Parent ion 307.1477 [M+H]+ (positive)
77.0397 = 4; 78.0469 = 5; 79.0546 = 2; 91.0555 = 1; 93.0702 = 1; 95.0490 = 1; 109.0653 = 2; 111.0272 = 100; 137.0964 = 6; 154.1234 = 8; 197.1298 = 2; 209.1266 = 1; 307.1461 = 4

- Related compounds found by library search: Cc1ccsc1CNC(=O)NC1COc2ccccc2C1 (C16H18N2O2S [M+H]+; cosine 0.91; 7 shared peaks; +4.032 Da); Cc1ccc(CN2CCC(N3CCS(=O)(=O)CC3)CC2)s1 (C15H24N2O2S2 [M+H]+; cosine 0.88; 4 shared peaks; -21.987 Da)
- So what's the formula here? C16H22N2O2S
- Annotate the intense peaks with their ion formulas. 154.1234 C9H16NO+, 137.0964 C9H13O+, 111.0272 C6H7S+, 78.0469 C6H6+, 77.0397 C6H5+
- Please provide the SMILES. Cc1ccc(CNC(=O)NC2C3CCOC3C23CCC3)s1
- Chemical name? 1-[(5-methylthiophen-2-yl)methyl]-3-{4-oxaspiro[bicyclo[3.2.0]heptane-6,1'-cyclobutan]-7-yl}urea
- Which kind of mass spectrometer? Bruker timsTOF Pro 2
- Which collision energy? 20/40/60 eV combined
- CCS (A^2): 171.2
